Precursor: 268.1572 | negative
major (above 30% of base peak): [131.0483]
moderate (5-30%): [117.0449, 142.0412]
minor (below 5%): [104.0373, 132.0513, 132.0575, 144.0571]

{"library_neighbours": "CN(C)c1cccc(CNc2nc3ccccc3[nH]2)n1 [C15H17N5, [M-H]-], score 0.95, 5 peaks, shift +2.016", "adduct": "[M-H]-", "neutral_mass": "269.1640", "candidate_formulas": "C15H19N5 (+1.6 ppm), C12H20FN5O (-2.6 ppm), C7H23N7O2S (+4.0 ppm); 11 CHNOPSFCl formulas within 10 ppm", "formula": "C15H19N5", "precursor_ion": "C15H18N5-", "smiles": "CCn1c(NCc2cc(C)nn2C)nc2ccccc21", "instrument": "Bruker timsTOF Pro 2", "collision_energy": "60 eV", "ccs": "169.5"}
